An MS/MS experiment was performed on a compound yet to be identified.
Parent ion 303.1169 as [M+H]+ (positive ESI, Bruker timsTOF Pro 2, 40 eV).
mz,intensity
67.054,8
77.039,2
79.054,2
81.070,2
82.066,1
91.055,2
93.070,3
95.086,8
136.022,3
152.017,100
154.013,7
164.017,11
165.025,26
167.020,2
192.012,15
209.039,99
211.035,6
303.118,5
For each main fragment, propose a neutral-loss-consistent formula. 209.039 C9H9N2O2S+, 192.012 C9H6NO2S+, 165.025 C8H7NOS+, 164.017 C8H6NOS+, 152.017 C7H6NOS+. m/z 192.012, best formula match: C9H6NO2S+. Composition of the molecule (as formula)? C16H18N2O2S. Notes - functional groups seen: amide, pyridine, thiophene. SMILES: O=C(Cn1ccc(=O)c2sccc21)NC(C1CC1)C1CC1.
